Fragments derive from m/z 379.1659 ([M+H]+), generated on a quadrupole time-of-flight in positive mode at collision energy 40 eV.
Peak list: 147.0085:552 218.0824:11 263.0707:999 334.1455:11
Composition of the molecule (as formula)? C22H22N2O4. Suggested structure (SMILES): N(CC(C)(C)C(N)=O)C(=O)c1cccc2c(=O)c(C)c(-c3ccccc3)oc12.
